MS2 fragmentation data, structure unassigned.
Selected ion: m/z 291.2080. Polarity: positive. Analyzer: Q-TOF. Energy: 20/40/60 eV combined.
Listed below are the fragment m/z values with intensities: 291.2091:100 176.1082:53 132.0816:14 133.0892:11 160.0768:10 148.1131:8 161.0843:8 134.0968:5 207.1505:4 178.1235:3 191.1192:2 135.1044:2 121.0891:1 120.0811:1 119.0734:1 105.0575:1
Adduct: [M+H]+
Formula: C17H26N2O2
Smiles: CCc1nc(C(C)C)ccc1C(=O)N(C)CC1(CO)CC1
